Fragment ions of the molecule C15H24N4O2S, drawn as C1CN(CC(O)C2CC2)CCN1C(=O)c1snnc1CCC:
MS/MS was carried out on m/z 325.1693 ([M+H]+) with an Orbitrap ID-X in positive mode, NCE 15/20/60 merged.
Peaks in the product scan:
peak_mz = { 41.0386,43.0542,56.0494,65.0385,67.0541,83.0602,97.0759,127.0211,151.1230,153.1387,168.0843,169.1337,196.0792,279.1530,297.1635,325.1694 };
relInt = { 7,7,8,8,6,10,7,23,28,8,10,100,12,37,32,8 };
annotation = ["C3H5+","C3H7+","C3H6N+","C5H5+","C5H7+","C4H7N2+","C5H9N2+","","C9H15N2+","C9H17N2+","","C9H17N2O+","","","","C15H25N4O2S+"]
